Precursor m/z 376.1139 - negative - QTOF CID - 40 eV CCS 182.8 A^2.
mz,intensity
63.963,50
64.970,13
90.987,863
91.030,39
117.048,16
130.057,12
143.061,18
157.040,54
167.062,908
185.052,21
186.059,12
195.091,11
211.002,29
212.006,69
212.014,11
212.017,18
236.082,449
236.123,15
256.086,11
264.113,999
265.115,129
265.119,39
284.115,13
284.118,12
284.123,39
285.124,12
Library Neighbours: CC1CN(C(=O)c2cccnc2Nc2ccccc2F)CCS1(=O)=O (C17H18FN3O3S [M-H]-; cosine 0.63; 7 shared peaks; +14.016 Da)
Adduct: [M-H]-
Neutral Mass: 377.1209
Candidate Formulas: C18H20FN3O3S (+0.6 ppm), C15H27ClF3NS2 (-3.7 ppm), C14H20FN3O8 (-6.0 ppm); 114 CHNOPSFCl formulas within 10 ppm
Formula: C18H20FN3O3S
Smiles: CC1(C)CN(C(=O)c2cccnc2Nc2ccccc2F)CCS1(=O)=O
Name: 4-{2-[(2-fluorophenyl)amino]pyridine-3-carbonyl}-2,2-dimethyl-1lambda6-thiomorpholine-1,1-dione
